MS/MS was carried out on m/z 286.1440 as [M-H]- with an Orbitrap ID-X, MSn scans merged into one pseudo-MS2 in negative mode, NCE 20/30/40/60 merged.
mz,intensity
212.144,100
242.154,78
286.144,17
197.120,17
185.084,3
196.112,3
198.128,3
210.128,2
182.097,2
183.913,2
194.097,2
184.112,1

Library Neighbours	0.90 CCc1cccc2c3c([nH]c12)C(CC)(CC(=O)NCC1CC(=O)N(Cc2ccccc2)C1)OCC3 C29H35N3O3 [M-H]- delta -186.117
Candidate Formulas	C12H21F4NO2 (+1.5 ppm), C7H19F2N7O3 (-1.6 ppm), C17H21NO3 (-3.0 ppm), C8H23FN5O3P (-3.4 ppm); 9 CHNOPSFCl formulas within 5 ppm
Formula	C17H21NO3
Fragments	242.154 C16H20NO-, 212.144 C15H18N-, 197.120 C14H15N-
Neutral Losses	CO2 (carbon dioxide) to 242.154
Rdbe	8
Smiles	CCc1cccc2c3c([nH]c12)C(CC)(CC(=O)O)OCC3
Name	etodolac
